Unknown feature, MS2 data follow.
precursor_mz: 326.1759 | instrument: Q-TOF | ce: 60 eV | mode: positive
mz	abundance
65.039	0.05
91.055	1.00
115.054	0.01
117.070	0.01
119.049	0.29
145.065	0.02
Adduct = [M+H]+
Formula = C20H23NO3
Smiles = COc1cc2c(cc1OC)CCN(C(=O)c1ccc(C)cc1)CC2
